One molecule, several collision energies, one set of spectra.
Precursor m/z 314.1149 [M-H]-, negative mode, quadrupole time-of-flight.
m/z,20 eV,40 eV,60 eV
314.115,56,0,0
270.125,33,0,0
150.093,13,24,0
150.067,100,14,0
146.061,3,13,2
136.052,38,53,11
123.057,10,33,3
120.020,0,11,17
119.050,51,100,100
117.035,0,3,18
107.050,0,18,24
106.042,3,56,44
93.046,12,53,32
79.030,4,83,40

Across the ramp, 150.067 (C7H8N3O-) is the base peak at the low end and 119.050 (C8H7O-) at the high end.
fragments	270.125 C15H16N3O2-; 150.093 C9H12NO-; 150.067 C7H8N3O-; 146.061 C9H8NO-; 136.052 C6H6N3O-; 120.020 C5H2N3O-; 119.050 C8H7O-; 117.035 C8H5O-
formula	C16H17N3O4
smiles	COc1ccccc1CCN(C)C(=O)c1cnc(C(=O)O)cn1
name	5-{[2-(2-methoxyphenyl)ethyl](methyl)carbamoyl}pyrazine-2-carboxylic acid
